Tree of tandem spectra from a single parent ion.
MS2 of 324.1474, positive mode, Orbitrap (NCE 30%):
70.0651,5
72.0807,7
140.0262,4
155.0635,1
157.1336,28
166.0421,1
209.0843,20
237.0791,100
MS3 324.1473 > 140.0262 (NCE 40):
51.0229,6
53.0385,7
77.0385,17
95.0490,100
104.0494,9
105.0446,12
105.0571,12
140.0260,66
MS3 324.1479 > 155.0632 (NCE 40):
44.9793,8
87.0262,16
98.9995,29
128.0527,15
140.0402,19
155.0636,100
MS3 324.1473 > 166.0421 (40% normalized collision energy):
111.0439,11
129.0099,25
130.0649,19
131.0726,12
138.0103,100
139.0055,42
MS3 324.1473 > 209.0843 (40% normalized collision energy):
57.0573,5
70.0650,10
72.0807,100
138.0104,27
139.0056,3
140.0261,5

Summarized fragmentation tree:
C16H23ClN3O2+ -(C9H16N2O2)-> C7H7ClN+
C16H23ClN3O2+ -(C7H14N2O2)-> C9H9ClN+
C16H23ClN3O2+ -(C5H9NO2)-> C11H14ClN2+
adduct: [M+H]+
formula: C16H22ClN3O2
smiles: CC(C)NC(=O)CN(C)C1CCN(c2ccccc2Cl)C1=O
name: 2-{[1-(2-chlorophenyl)-2-oxopyrrolidin-3-yl](methyl)amino}-N-(propan-2-yl)acetamide
